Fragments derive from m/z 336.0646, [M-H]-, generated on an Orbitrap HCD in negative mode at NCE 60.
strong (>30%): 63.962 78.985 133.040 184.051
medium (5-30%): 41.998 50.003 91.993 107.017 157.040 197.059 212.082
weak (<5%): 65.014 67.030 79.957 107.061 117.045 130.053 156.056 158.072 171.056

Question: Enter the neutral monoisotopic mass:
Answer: 337.0732
Question: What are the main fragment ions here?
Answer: 184.051 C10H6N3O-; 78.985 CH3O2S-; 63.962 O2S-
Question: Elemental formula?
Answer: C14H15N3O5S
Question: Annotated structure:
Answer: c1(-n2ccc(C(=O)O)n2)cccc(NC(=O)C(C)S(C)(=O)=O)c1
Question: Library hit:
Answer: 1-[3-(2-methanesulfonylpropanamido)phenyl]-1H-pyrazole-3-carboxylic acid
